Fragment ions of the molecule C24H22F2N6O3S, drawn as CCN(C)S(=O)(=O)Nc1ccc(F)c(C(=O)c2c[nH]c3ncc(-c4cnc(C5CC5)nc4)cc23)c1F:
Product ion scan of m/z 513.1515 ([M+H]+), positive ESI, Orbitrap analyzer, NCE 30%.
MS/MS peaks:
abundant: 60.0803 [C3H10N+], 128.0300 [C6H4F2N+], 390.1160 [C21H14F2N5O+], 454.0777 [C21H14F2N5O3S+]. less abundant: 122.0265 [C3H8NO2S+], 156.0248, 263.0922, 370.1095 [C21H13FN5O+]. low abundance: 236.1056, 362.1206, 391.1237, 406.1114.
